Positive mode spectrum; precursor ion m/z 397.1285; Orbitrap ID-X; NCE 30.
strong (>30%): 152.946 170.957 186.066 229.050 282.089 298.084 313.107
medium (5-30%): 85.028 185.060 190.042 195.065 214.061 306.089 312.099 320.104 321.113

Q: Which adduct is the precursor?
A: [M+H-H2O]+
Q: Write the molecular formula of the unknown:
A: C22H22O8
Q: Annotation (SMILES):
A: c1c(C2c3cc4c(cc3C(O)C3COC(=O)C23)OCO4)cc(OC)c(OC)c1OC
Q: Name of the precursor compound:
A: podophyllotoxin
